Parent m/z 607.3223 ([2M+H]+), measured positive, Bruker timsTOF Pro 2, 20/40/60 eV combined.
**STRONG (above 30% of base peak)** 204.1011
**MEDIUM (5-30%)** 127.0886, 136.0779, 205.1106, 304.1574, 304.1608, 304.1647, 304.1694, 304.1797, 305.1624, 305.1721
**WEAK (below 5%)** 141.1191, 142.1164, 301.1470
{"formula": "C16H21N3O3", "precursor_ion": "C32H43N6O6+", "smiles": "C=CCNC(=O)NC(C)c1ccc2c(c1)OC(CC)C(=O)N2", "name": "1-[1-(2-ethyl-3-oxo-3,4-dihydro-2H-1,4-benzoxazin-7-yl)ethyl]-3-(prop-2-en-1-yl)urea"}
